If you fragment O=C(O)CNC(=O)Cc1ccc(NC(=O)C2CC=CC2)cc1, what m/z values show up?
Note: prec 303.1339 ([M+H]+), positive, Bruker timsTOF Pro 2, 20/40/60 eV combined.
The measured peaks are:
LARGE (30-100%) at m/z 106.066 [C7H8N+]; 200.108 [C13H14NO+].
MEDIUM (5-30%) at m/z 132.044 [C8H6NO+]; 228.103 [C14H14NO2+]; 303.134 [C16H19N2O4+].
SMALL (0-5%) at m/z 67.055 [C5H7+]; 77.038 [C6H5+]; 95.049 [C6H7O+]; 111.116; 149.109 [C9H13N2+]; 160.040 [C9H6NO2+]; 172.110.
Ion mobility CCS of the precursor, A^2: 180.3
